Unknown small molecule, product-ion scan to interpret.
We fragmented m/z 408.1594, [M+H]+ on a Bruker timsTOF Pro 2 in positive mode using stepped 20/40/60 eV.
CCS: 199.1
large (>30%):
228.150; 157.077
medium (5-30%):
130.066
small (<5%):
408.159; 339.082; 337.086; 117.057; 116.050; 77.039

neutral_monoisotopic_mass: 407.1513
What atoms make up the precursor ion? C22H23ClN5O+
Interpreted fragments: 228.150 C14H18N3+; 157.077 C10H9N2+
Which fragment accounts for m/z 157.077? C10H9N2+
What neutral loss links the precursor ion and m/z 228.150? C8H5ClN2O
State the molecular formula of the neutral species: C22H22ClN5O
Ring/double-bond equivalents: 14
Structural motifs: tertiary amine; benzene ring; pyrazole; aryl chloride
Which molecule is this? {[5-(2-chlorophenyl)-1,3,4-oxadiazol-2-yl]methyl}[(1-phenyl-1H-pyrazol-3-yl)methyl]propylamine
Top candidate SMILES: CCCN(Cc1ccn(-c2ccccc2)n1)Cc1nnc(-c2ccccc2Cl)o1
